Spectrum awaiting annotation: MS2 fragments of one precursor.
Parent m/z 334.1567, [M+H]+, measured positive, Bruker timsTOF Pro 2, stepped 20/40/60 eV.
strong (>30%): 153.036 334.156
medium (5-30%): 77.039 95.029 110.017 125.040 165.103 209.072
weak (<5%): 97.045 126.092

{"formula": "C17H20FN3O3", "name": "4-fluoro-3-methoxy-N-[(1S,3R)-3-[(5-methyl-1,3,4-oxadiazol-2-yl)methyl]cyclopentyl]benzamide", "smiles": "COc1cc(C(=O)NC2CCC(Cc3nnc(C)o3)C2)ccc1F"}
